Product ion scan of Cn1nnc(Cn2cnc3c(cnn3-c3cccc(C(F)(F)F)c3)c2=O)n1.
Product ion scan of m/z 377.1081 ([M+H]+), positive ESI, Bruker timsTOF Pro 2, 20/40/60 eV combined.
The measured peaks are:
142.0257 6
159.0334 61
209.0328 37
233.0787 7
252.0370 57
261.1162 8
281.0665 55
305.0640 52
306.0672 100
321.1018 48
CCS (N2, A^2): 184.6
